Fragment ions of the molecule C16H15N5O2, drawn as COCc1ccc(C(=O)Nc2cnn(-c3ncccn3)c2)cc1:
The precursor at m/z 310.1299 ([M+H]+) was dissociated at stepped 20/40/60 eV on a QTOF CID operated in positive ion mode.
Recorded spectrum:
strong (>30%): 89.039 149.060 278.104 310.130
medium (5-30%): 90.047 118.042 160.062 250.109
Collision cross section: 267.9
